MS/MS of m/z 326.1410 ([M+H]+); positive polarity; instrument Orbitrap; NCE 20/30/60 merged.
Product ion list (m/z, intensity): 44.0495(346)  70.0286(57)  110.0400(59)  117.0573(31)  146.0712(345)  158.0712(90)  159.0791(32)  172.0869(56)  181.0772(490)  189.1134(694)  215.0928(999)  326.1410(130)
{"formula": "C17H16FN5O", "smiles": "O=C(NCCn1ccc(-c2ccccn2)n1)Nc1ccc(F)cc1"}
